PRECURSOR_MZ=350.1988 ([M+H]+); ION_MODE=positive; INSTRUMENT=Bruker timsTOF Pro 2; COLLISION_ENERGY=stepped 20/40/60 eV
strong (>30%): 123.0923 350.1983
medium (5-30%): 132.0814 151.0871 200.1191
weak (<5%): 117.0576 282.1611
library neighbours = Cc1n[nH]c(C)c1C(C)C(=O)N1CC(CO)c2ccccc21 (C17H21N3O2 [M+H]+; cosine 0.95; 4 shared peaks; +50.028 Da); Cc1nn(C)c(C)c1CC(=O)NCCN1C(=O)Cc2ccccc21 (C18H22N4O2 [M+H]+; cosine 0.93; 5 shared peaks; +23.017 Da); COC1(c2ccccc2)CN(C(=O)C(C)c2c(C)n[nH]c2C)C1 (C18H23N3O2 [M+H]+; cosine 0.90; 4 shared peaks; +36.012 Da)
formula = C20H23N5O
fragments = 200.1191 C12H14N3+; 151.0871 C8H11N2O+; 132.0814 C9H10N+; 123.0923 C7H11N2+
smiles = Cc1nn(C)c(C)c1CC(=O)N1CC(n2cccn2)Cc2ccccc21
